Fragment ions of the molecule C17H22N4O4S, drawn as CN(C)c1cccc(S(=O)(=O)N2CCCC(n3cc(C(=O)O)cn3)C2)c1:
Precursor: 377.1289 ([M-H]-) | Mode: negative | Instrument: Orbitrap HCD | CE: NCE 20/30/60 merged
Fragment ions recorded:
41.9981 8
63.9619 27 O2S-
64.9698 43 HO2S-
67.0296 72 C3H3N2-
94.0657 9
121.0767 8 C7H9N2-
184.0431 51 C8H10NO2S-
199.0540 15 C8H11N2O2S-
214.0648 25 C8H12N3O2S-
333.1387 59 C16H21N4O2S-
377.1288 100 C17H21N4O4S-
